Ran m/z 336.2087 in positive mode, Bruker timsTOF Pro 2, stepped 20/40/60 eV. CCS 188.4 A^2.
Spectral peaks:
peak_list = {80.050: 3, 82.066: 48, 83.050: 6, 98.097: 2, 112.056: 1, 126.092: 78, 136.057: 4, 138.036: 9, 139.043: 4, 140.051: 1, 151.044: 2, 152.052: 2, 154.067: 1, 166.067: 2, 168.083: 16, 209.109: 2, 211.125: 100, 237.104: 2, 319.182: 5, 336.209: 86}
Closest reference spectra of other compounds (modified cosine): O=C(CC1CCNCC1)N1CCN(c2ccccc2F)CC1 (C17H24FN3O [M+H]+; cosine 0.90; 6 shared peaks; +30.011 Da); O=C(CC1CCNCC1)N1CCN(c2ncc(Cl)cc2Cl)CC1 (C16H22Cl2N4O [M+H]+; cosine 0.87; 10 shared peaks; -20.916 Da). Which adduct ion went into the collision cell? [M+H]+. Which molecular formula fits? C18H26FN3O2. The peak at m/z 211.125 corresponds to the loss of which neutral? C7H11NO. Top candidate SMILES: Fc1ccc(N2CCN(C(=O)CC3CCNCC3)CC2)c(OC)c1.
